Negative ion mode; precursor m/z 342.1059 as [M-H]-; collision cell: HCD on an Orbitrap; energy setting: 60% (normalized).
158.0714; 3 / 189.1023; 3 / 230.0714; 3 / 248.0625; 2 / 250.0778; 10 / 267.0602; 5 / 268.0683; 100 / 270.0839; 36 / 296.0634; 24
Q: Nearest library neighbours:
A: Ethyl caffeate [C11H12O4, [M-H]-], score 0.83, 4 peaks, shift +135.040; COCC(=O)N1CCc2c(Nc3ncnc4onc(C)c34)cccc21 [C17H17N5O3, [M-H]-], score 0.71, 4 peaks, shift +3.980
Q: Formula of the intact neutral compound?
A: C18H15F2N3O2
Q: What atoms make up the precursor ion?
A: C18H14F2N3O2-
Q: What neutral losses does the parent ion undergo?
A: C2H6O (ethanol) to 296.0634
Q: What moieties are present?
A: ester; aniline nitrogen; benzene ring; pyridine; aryl fluoride
Q: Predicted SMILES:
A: CCOC(=O)c1cnc2nc(C)ccc2c1Nc1ccc(F)c(F)c1
